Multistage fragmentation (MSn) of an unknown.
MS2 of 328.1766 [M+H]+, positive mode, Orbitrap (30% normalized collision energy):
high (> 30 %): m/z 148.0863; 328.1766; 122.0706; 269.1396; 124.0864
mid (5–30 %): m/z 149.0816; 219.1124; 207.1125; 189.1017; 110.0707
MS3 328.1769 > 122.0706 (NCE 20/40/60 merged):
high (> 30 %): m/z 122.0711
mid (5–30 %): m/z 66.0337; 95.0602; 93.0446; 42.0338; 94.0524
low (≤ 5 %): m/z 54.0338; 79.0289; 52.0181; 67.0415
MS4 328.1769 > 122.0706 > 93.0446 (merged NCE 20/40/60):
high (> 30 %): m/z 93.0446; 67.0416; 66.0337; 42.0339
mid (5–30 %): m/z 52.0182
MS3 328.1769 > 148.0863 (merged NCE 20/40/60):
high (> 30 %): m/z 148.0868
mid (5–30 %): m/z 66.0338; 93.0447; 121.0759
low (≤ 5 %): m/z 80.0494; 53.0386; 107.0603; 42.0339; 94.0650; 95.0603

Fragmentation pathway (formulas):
C17H22N5O2+ -(C11H14N2O2)-> C6H8N3+ -(CH3N)-> C5H5N2+
C17H22N5O2+ -(C9H12N2O2)-> C8H10N3+
{"formula": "C17H21N5O2", "smiles": "c1cc(N2CC(N(C)C(=O)c3noc4c3CCCC4)C2)nnc1C"}
